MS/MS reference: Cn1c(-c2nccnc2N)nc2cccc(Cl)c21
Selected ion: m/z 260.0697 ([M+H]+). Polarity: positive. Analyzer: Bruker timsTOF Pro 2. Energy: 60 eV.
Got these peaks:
165.022 (100) [C8H6ClN2+]
152.014 (96) [C7H5ClN2+]
156.056 (64)
191.024 (58)
90.034 (58)
131.061 (52) [C8H7N2+]
197.083 (50)
179.038 (50)
